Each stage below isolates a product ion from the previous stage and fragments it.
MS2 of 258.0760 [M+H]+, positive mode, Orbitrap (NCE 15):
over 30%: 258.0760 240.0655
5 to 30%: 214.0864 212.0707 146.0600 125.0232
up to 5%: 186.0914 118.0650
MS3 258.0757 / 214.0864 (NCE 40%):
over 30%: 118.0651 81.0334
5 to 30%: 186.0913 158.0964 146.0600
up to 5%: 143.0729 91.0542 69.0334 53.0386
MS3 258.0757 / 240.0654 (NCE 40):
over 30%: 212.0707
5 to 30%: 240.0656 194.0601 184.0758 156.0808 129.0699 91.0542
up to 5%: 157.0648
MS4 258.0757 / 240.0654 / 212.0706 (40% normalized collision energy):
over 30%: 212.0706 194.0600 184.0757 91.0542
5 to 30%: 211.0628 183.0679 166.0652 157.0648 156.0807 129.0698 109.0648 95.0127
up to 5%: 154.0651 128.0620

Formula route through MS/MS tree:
C14H12NO4+, minus CO2 gives C13H12NO2+
C14H12NO4+, minus H2O gives C14H10NO3+, minus CO gives C13H10NO2+
Formula: C14H11NO4
Smiles: O=C(O)c1occc1CN1C(=O)Cc2ccccc21
